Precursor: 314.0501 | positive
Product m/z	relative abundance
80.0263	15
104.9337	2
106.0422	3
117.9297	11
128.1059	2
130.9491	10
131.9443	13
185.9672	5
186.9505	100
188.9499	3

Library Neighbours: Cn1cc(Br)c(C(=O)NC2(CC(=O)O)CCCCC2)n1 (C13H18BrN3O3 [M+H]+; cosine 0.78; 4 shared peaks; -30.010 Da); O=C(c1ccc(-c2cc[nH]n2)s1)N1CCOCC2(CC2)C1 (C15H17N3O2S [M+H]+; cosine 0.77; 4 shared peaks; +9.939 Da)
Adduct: [M+H]+
Formula: C12H16BrN3O2
Precursor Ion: C12H17BrN3O2+
Smiles: N1(C(=O)c2[nH]nc(C)c2Br)CCOC2CCCC21
Name: 4-bromo-3-methyl-5-{octahydrocyclopenta[b][1,4]oxazine-4-carbonyl}-1H-pyrazole
Instrument: Bruker timsTOF Pro 2
Collision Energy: 60 eV
Ccs: 157.9
